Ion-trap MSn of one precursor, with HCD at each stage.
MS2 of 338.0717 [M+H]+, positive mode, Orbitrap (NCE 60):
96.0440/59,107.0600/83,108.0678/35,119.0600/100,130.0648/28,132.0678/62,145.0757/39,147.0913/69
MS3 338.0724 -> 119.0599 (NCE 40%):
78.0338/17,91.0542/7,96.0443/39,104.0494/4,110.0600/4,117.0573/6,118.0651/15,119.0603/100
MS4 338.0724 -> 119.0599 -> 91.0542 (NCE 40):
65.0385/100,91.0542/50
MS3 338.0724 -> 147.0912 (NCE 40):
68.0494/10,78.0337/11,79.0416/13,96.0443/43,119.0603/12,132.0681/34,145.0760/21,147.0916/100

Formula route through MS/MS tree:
C15H17ClN3O2S+ -(C8H10ClNO2S)-> C7H7N2+ -(N2)-> C7H7+
C15H17ClN3O2S+ -(C6H6ClNO2S)-> C9H11N2+
1. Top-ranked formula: C15H16ClN3O2S
2. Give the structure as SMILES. O=S(=O)(NC1CCN(c2ccccn2)C1)c1cccc(Cl)c1
